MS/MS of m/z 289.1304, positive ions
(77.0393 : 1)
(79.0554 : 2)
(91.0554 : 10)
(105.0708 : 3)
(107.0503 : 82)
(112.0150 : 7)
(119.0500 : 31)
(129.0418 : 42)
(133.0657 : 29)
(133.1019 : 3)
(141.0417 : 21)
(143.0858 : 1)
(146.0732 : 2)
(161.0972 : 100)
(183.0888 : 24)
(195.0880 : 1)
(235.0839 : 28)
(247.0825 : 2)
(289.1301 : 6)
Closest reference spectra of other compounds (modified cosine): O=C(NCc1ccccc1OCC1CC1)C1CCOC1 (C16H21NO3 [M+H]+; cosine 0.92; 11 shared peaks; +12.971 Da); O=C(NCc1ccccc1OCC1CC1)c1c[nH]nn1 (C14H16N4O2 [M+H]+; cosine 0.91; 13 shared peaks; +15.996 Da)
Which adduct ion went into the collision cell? [M+H]+
Which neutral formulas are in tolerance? C7H22ClN6O2P (+0.3 ppm), C12H21N2O4P (-2.7 ppm), C14H16N4O3 (+3.1 ppm), C9H16F4N4O2 (+7.6 ppm); 28 CHNOPSFCl formulas within 10 ppm
Assigned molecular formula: C14H16N4O3
What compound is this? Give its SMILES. O=C(NCc1ccccc1OC1CCC1)c1nc(=O)[nH][nH]1
Name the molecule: N-[(2-cyclobutoxyphenyl)methyl]-5-oxo-2,5-dihydro-1H-1,2,4-triazole-3-carboxamide
MS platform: Bruker timsTOF Pro 2
Collision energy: 20 eV
